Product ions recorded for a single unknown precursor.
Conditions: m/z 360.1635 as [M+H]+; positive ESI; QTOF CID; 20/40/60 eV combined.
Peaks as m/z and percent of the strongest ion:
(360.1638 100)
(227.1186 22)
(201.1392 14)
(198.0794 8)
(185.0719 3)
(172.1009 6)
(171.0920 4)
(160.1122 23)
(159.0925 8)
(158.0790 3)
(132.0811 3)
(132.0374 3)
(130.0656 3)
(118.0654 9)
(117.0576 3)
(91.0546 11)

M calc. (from [M+H]+): 360.1635 - 1.0073 = 359.1562 Da
Candidate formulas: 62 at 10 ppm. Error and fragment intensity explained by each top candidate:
C18H19F2N5O +1.3 ppm, 100%
C15H20F3N5O2 -1.9 ppm, 100%
C11H22N9O3P -5.8 ppm, 100%
Product-ion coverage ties C18H19F2N5O with C15H20F3N5O2; formula assigned as C18H19F2N5O (+1.3 ppm, RDBE 11).
Product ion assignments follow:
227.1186 C14H15N2O+, loss of C4H5F2N3
171.0920 C11H11N2+, loss of C7H9F2N3O
132.0374 C4H4F2N3+, loss of C14H16N2O
91.0546 C7H7+, loss of C11H13F2N5O
Correct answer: CCCc1c(C(=O)Nc2cnn(C(F)F)c2)cnn1-c1ccc(C)cc1 with formula C18H19F2N5O
